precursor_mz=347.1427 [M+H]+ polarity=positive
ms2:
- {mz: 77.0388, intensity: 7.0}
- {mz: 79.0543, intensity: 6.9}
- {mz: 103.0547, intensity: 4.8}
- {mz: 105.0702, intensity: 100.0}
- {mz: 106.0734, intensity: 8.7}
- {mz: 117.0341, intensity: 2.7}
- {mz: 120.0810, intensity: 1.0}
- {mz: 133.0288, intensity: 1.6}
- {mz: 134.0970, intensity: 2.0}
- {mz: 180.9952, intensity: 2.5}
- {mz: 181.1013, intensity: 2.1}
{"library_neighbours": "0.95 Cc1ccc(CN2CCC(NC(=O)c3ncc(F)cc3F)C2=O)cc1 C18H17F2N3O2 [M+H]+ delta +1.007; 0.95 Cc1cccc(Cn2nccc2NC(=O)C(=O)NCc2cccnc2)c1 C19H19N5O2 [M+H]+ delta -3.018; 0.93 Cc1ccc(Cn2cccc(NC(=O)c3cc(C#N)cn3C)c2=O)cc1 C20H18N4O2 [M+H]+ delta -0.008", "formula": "C18H22N2O3S", "fragments": "105.0702 C8H9+; 103.0547 C8H7+; 79.0543 C6H7+; 77.0388 C6H5+", "diagnostic_ions": "77.0388 = phenyl", "smiles": "CCNS(=O)(=O)c1ccc(CC(=O)NCc2cccc(C)c2)cc1", "instrument": "Bruker timsTOF Pro 2", "collision_energy": "40 eV", "ccs": "191.1"}
